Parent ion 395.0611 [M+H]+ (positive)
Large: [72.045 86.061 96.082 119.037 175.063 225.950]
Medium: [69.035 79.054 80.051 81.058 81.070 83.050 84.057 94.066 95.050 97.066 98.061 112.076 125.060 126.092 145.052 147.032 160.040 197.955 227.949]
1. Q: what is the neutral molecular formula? C17H19BrN2O4
2. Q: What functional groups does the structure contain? amide; alcohol; nitrile; benzene ring; aryl bromide
3. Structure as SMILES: CCOc1cc(C#N)cc(Br)c1OCC(=O)N1CC(O)(C2CC2)C1
4. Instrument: Bruker timsTOF Pro 2
5. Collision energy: 40 eV
6. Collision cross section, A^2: 190.5
